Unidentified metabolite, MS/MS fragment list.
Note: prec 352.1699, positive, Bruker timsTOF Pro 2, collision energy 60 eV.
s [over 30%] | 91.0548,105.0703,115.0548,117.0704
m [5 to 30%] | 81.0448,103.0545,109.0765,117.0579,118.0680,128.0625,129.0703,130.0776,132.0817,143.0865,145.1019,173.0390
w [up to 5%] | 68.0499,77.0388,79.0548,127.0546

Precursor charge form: [M+H]+
Q: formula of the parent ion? C17H26N3O3S+
Empirical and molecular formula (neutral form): C17H25N3O3S
Sum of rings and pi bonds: 7
Substructures: alcohol, sulfonamide, benzene ring, imidazole
Name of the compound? 1-ethyl-N-(4-hydroxy-2-phenylpentyl)-2-methyl-1H-imidazole-4-sulfonamide
Canonical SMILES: CCn1cc(S(=O)(=O)NCC(CC(C)O)c2ccccc2)nc1C
